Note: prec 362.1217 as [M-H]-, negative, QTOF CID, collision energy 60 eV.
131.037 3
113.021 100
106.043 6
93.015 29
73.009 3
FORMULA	C19H19F2NO4
FRAGMENTS	113.021 C6H3F2-
SMILES	COc1ccc(CC(=O)N(CCC(=O)O)Cc2cccc(F)c2F)cc1
